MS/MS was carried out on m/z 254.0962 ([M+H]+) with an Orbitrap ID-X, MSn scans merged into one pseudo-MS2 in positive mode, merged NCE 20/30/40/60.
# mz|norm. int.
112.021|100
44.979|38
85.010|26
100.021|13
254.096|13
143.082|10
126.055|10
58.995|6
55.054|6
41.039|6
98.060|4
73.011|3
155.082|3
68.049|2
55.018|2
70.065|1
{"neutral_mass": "253.0885", "formula": "C11H15N3O2S", "smiles": "Cc1ncsc1CNC(=O)C1CCNC(=O)C1"}
